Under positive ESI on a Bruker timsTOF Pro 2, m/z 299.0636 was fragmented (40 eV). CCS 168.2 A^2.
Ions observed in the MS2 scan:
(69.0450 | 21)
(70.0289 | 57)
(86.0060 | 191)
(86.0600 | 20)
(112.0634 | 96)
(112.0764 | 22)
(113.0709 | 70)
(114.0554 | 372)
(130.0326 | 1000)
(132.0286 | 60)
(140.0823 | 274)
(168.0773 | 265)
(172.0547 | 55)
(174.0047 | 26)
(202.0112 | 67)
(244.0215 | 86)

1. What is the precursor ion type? [M+H]+
2. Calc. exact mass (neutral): 298.0558
3. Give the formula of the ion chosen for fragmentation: C11H15N4O2S2+
4. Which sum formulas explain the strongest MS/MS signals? 244.0215 C8H10N3O2S2+, 202.0112 C6H8N3OS2+, 172.0547 C6H10N3OS+, 130.0326 C5H8NOS+, 86.0060 C3H4NS+, 70.0289 C3H4NO+
5. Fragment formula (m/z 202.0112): C6H8N3OS2+
6. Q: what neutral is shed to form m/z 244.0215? C3H5N
7. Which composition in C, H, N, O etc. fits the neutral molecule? C11H14N4O2S2
8. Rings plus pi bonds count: 7
9. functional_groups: amide; aniline nitrogen; thioether; morpholine; alkyne
10. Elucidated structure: N(CC#C)C(=O)CSc1nnc(N2CCOCC2)s1
11. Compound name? 2-{[5-(morpholin-4-yl)-1,3,4-thiadiazol-2-yl]sulfanyl}-N-(prop-2-yn-1-yl)acetamide
